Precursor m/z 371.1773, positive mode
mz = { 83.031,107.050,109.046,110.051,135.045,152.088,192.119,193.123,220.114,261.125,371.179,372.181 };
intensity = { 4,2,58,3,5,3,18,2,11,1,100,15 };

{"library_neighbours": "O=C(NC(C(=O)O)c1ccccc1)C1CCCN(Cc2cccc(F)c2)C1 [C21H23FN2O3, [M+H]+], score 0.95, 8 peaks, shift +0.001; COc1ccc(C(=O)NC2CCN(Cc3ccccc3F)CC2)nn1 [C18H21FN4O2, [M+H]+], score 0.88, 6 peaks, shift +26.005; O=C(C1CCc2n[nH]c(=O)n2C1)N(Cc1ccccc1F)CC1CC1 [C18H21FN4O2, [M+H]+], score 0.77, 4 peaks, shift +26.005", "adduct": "[M+H]+", "formula": "C21H23FN2O3", "precursor_ion": "C21H24FN2O3+", "fragments": "220.114 C13H15FNO+; 192.119 C12H15FN+; 109.046 C7H6F+", "diagnostic_ions": "109.046 = fluorobenzyl", "smiles": "O=C(O)c1ccc(CNC(=O)C2CCCN(Cc3cccc(F)c3)C2)cc1", "instrument": "Bruker timsTOF Pro 2", "collision_energy": "stepped 20/40/60 eV", "ccs": "194.5"}
